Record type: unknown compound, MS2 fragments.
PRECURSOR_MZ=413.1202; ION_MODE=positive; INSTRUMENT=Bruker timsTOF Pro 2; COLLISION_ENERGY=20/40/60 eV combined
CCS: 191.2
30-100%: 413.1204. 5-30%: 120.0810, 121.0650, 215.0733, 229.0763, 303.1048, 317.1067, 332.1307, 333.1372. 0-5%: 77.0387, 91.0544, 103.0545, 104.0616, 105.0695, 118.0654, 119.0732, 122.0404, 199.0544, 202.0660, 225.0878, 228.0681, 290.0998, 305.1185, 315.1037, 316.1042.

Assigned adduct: [M+H]+. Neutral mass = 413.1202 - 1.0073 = 412.1129 Da.
Candidates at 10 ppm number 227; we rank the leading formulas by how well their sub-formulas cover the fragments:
C17H22FN4O3PS -1.2 ppm, 100%
C20H21N4O2PS +1.6 ppm, 100%
C19H17FN6O2S +2.8 ppm, 100%
C16H18F2N6O3S 0.0 ppm, 98%
While C19H17FN6O2S and C20H21N4O2PS explain an equal share of the peaks, the assignment goes to C19H17FN6O2S (+2.8 ppm, RDBE 14).
Subformula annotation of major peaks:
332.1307 C19H15FN5+, loss of H3NO2S
303.1048 C18H12FN4+, loss of CH6N2O2S
215.0733 C11H8FN4+, loss of C8H10N2O2S
120.0810 C8H10N+, loss of C11H8FN5O2S
103.0545 C8H7+, loss of C11H11FN6O2S
Everything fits 4-({[3-(4-fluorophenyl)-[1,2,4]triazolo[4,3-b]pyridazin-6-yl]amino}methyl)-2-methylbenzene-1-sulfonamide, C19H17FN6O2S, SMILES Cc1cc(CNc2ccc3nnc(-c4ccc(F)cc4)n3n2)ccc1S(N)(=O)=O.
